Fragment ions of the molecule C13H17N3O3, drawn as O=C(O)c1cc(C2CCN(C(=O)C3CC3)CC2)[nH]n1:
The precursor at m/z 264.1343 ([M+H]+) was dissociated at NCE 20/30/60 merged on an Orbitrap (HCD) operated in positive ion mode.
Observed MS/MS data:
[[41.0385, 62] [C3H5+]|[69.0333, 300] [C4H5O+]|[176.0818, 89] [C9H10N3O+]|[178.0974, 310] [C9H12N3O+]|[179.0814, 38] [C9H11N2O2+]|[194.0923, 46] [C9H12N3O2+]|[196.1080, 999] [C9H14N3O2+]|[264.1342, 440] [C13H18N3O3+]]
